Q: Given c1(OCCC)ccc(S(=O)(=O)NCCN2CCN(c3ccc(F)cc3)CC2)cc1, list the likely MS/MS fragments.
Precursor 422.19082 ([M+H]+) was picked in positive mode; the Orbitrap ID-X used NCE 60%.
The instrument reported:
207.12944 10 C12H16FN2+
199.04245 32 C9H11O3S+
193.11369 54 C11H14FN2+
178.09027 35
163.08667 18
156.99538 29 C6H5O3S+
153.09102 11
150.07141 75 C9H9FN+
138.07138 12 C8H9FN+
122.04006 47 C7H5FN+
121.03963 13
109.02835 30
84.08070 100 C5H10N+
70.06505 35 C4H8N+
65.03852 7 C5H5+
56.04945 17 C3H6N+
